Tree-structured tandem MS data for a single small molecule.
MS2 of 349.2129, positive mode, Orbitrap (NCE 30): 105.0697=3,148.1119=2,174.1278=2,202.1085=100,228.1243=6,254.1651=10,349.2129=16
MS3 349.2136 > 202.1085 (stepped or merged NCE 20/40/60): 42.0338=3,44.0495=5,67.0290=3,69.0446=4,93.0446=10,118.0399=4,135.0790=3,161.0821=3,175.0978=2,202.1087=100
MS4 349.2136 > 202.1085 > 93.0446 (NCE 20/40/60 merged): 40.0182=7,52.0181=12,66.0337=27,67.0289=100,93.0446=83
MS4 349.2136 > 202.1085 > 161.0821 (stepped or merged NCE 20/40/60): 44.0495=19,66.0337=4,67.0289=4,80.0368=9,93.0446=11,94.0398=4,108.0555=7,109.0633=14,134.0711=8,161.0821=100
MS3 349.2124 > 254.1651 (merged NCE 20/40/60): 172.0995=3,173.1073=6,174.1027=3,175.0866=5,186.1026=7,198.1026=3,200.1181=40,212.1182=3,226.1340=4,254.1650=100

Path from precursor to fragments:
C20H25N6+ -(C10H13N)-> C10H12N5+ -(C5H7N3)-> C5H5N2+
C20H25N6+ -(C10H13N)-> C10H12N5+ -(C2H3N)-> C8H9N4+
Adduct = [M+H]+
Formula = C20H24N6
Smiles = Cc1nc(N2CCN(CCc3ccccc3)CC2)cc(-n2cccn2)n1
